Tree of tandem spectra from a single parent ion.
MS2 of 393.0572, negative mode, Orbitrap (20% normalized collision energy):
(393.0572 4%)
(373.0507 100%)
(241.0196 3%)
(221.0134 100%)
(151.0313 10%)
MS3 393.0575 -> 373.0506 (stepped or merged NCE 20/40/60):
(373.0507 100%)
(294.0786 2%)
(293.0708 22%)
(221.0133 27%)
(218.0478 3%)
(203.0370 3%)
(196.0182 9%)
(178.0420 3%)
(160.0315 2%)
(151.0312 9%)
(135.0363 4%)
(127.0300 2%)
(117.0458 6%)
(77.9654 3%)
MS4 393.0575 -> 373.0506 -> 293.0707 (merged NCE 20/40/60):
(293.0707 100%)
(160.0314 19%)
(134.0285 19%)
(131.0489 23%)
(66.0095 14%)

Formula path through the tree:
C15H11F2N6O3S- -(FH)-> C15H10FN6O3S- -(H2NO2S)-> C15H8FN5O-
1. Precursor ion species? [M-H]-
2. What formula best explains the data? C15H12F2N6O3S
3. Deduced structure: Nc1nc(Nc2ccc(S(N)(=O)=O)cc2)nn1C(=O)c1c(F)cccc1F
